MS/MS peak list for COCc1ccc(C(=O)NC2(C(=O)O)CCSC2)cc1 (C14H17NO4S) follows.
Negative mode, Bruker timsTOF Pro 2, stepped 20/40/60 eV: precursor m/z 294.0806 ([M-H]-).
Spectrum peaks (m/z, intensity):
121.0659[8]
163.0764[25]
204.1031[100]
294.0806[5]
